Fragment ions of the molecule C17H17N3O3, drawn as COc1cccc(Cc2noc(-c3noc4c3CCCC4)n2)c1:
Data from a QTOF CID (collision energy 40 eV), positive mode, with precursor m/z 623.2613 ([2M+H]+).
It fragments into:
big peaks:
312.1358 [C17H18N3O3+], 121.0649 [C8H9O+]
mid-size peaks:
124.0764 [C7H10NO+], 191.0696
Collision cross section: 230.9
